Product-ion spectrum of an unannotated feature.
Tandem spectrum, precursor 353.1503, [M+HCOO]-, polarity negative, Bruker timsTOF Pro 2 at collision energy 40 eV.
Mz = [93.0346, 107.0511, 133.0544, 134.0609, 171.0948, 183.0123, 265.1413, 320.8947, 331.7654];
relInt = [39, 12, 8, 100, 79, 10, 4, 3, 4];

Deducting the [M+HCOO]- adduct from the precursor gives 353.1503 - 44.9982 = 308.1521 Da.
Formula: C19H20N2O2, -1.2 ppm, RDBE 11 (one of 26 candidates at 10 ppm).
Fragments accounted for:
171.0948 C11H11N2-, loss of C9H10O4
134.0609 C8H8NO-, loss of C12H13NO3
133.0544 C8H7NO-, loss of C12H14NO3
107.0511 C7H7O-, loss of C13H14N2O3
93.0346 C6H5O-, loss of C14H16N2O3
Candidate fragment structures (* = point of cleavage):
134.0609 *NC1COc2ccccc21
133.0544 *NC1COc2ccccc21
107.0511 *COc1ccccc1*
93.0346 *Oc1ccccc1*
Our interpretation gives 1-[(4-cyclopropylphenyl)methyl]-3-(2,3-dihydro-1-benzofuran-3-yl)urea (C19H20N2O2): O=C(NCc1ccc(C2CC2)cc1)NC1COc2ccccc21
